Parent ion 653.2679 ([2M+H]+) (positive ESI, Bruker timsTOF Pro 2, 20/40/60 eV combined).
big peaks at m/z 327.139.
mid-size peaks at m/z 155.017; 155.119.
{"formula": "C15H22N2O4S", "smiles": "c1cc(OC)ccc1S(=O)(=O)CC(C)C(=O)N1CCC(N)C1"}
